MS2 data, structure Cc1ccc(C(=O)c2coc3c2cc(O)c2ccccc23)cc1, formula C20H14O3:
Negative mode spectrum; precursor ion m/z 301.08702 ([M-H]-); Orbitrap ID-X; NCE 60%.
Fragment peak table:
101.03941:53[C8H5-] 182.03684:69[C12H6O2-] 257.09658:100[C19H13O-]
